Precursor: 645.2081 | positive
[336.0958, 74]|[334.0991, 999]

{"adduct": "[2M+Na]+", "formula": "C17H17N3OS", "fragments": "334.0991 C17H17N3NaOS+", "instrument": "Bruker timsTOF Pro 2", "collision_energy": "40 eV", "ccs": "253.2"}
